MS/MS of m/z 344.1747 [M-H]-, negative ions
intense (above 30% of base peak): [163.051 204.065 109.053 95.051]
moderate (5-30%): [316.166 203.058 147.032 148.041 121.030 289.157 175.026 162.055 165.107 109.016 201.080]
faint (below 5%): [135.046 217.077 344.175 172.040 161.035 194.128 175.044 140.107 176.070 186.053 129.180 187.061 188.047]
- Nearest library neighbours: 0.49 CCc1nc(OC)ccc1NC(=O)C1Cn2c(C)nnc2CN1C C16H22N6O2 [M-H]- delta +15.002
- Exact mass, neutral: 345.1801
- Elemental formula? C17H23N5O3
- functional_groups: amide, furan
- SMILES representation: CCc1ccc(C(=O)Nc2ncn(CC(=O)N3CCCCCC3)n2)o1
- MS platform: Bruker timsTOF Pro 2
- Collision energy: 40 eV
- CCS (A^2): 191.1
